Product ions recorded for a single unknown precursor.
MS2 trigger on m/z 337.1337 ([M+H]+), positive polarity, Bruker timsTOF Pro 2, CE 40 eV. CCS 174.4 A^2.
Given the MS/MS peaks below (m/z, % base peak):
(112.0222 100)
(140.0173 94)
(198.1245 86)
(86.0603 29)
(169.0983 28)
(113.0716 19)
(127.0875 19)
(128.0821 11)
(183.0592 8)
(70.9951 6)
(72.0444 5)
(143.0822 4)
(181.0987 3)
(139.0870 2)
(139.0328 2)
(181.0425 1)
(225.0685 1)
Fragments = 198.1245 C9H16N3O2+, 140.0173 C6H6NOS+, 112.0222 C5H6NS+
Formula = C15H20N4O3S
Smiles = Cc1nc(CC(=O)N2CCOC(c3nnc(C(C)C)o3)C2)cs1
